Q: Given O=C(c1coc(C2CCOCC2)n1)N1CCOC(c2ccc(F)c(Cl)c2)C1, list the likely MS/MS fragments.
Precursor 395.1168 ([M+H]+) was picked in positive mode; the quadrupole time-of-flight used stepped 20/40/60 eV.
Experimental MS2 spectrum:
134.056: 13%
150.055: 15%
152.071: 13%
180.066: 49%
198.048: 35%
223.108: 100%
224.102: 19%
395.117: 85%
